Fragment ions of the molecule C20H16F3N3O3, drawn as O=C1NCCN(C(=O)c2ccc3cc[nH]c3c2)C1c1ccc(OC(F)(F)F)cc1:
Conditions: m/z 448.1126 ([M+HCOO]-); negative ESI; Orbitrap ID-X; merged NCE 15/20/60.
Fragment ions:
41.9981|160 CNO-
84.9901|341 CF3O-
115.0422|81 C8H5N-
116.0500|59 C8H6N-
141.0452|31 C9H5N2-
171.0557|46 C10H7N2O-
333.0852|37 C17H12F3N2O2-
402.1071|1000 C20H15F3N3O3-
